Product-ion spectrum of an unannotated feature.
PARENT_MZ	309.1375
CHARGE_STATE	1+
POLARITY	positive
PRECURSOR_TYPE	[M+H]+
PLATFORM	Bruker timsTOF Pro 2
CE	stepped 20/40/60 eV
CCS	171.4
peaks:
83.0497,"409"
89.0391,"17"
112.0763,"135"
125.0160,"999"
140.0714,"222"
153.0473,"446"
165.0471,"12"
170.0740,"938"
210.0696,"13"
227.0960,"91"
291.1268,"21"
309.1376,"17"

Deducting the [M+H]+ adduct from the precursor gives 309.1375 - 1.0073 = 308.1302 Da.
Taking C16H21ClN2O2 from the 36 candidates at 10 ppm (+3.5 ppm error, RDBE 7).
Fragment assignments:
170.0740 C9H13ClN+, loss of C7H9NO2
153.0473 C9H10Cl+, loss of C7H12N2O2
140.0714 C7H10NO2+, loss of C9H12ClN
125.0160 C7H6Cl+, loss of C9H16N2O2; chlorobenzyl
83.0497 C5H7O+, loss of C11H15ClN2O
Putative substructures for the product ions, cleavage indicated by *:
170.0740 *NC(C)Cc1ccccc1Cl
153.0473 *C(C)Cc1ccccc1Cl
140.0714 *C(=O)CNC(=O)C1CC1C
125.0160 *Cc1ccccc1Cl
Structure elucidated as CC(Cc1ccccc1Cl)NC(=O)CNC(=O)C1CC1C; its formula is C16H21ClN2O2.
